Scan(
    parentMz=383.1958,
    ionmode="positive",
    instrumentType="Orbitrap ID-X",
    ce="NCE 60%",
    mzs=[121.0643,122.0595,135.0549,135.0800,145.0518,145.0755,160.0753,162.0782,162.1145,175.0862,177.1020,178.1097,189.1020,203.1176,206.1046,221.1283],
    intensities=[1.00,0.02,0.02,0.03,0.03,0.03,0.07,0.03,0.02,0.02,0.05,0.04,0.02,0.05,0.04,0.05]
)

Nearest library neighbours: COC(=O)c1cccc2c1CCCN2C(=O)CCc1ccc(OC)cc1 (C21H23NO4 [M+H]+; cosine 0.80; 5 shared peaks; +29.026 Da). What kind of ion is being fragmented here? [M+H]+. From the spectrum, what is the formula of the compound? C22H26N2O4. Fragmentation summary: 221.1283 C12H17N2O2+; 203.1176 C12H15N2O+; 177.1020 C10H13N2O+; 160.0753 C10H10NO+; 121.0643 C8H9O+. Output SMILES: COc1ccc(CCC(=O)Nc2ccc(OC)c(N3CCCCC3=O)c2)cc1.
